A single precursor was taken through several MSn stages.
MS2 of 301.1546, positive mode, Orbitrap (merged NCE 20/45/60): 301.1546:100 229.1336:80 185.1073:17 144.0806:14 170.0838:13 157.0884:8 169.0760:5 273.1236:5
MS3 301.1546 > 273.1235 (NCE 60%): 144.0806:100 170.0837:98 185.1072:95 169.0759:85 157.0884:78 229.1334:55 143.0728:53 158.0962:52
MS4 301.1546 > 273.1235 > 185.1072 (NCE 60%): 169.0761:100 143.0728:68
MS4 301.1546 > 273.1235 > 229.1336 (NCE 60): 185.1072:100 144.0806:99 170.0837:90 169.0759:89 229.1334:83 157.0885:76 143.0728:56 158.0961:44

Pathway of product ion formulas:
C17H21N2O3+ -(C2H4)-> C15H17N2O3+ -(C3H4O3)-> C12H13N2+
C17H21N2O3+ -(C2H4)-> C15H17N2O3+ -(CO2)-> C14H17N2O+
{"adduct": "[M+H]+", "formula": "C17H20N2O3", "smiles": "CCOC(=O)c1cnc2ccc(C)cc2c1N1CCOCC1"}
